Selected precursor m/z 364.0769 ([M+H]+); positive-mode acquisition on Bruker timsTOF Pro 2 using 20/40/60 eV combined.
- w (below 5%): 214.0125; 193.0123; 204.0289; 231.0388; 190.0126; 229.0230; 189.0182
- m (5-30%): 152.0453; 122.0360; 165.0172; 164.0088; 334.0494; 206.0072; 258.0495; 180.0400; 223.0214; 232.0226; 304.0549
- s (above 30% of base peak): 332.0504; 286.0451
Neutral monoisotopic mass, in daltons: 363.0689
What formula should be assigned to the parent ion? C16H15FN3O4S+
Which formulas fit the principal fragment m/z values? 332.0504 C15H11FN3O3S+, 286.0451 C14H9FN3OS+, 206.0072 C10H5FNOS+, 165.0172 C9H6FS+, 152.0453 C6H6N3O2+
Calculated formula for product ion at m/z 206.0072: C10H5FNOS+
Characteristic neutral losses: CH4O (methanol) to 332.0504
Provide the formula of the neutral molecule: C16H14FN3O4S
Degrees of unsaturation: 11
Structural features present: carboxylic acid, amide, methoxy, benzene ring, thiophene, pyrazole, aryl fluoride
Tentative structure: c1ccc(F)c2c(COC)c(C(=O)Nc3ccn(CC(=O)O)n3)sc12
